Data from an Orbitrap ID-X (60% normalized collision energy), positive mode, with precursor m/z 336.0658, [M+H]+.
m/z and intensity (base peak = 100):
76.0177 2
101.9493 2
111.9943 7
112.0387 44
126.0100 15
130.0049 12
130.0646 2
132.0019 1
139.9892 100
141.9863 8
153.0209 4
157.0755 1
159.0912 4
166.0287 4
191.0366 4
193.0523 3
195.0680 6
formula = C16H15Cl2N3O
smiles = O=C(Nc1cccc(Cl)c1N1CCCC1)c1cccnc1Cl
name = 2-chloro-N-[3-chloro-2-(1-pyrrolidinyl)phenyl]nicotinamide
